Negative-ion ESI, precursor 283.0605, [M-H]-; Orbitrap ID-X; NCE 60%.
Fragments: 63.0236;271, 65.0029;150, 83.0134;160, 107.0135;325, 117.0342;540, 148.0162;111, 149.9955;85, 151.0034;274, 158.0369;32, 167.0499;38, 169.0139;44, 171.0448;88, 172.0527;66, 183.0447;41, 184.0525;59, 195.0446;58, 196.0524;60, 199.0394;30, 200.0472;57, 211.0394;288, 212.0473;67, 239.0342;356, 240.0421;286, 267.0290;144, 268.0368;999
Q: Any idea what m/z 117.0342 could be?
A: C8H5O-
Q: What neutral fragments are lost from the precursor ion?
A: CH3 (a methyl radical) to 268.0368
Q: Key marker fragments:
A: 151.0034 = flavonoid A-ring RDA ion (1,3A-)
Q: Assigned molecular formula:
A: C16H12O5
Q: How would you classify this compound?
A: Flavonoids / O-methylated flavonoids
Q: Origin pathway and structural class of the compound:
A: Shikimates and Phenylpropanoids; Flavonoids
Q: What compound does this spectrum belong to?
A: Genkwanin
Q: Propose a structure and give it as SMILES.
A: COc1cc(O)c2c(=O)cc(-c3ccc(O)cc3)oc2c1
Q: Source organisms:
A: Salvia rosmarinus, Daphne genkwa, Salvia yosgadensis and others
